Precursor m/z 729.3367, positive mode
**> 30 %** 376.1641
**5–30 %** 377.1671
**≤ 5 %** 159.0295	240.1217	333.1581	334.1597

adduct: [2M+Na]+
formula: C20H23N3O3
fragments: 376.1641 C20H23N3NaO3+; 333.1581 C19H22N2NaO2+
smiles: NCC1CCCN1C(=O)c1cccc(COc2ccccc2C(N)=O)c1
instrument: Bruker timsTOF Pro 2
collision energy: 20/40/60 eV combined
ccs: 263.8
